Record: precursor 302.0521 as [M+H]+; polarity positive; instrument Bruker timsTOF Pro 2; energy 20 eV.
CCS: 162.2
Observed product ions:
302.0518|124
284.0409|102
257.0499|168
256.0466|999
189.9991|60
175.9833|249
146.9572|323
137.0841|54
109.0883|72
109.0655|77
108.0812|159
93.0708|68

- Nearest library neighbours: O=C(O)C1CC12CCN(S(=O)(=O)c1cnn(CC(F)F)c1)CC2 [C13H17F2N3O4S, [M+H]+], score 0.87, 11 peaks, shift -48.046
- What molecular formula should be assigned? C12H15NO4S2
- From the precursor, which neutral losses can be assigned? H2O (water) to 284.0409, CH2O2 (formic acid (or H2O + CO)) to 256.0466
- Connectivity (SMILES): O=C(O)C1CC12CCN(S(=O)(=O)c1cccs1)CC2
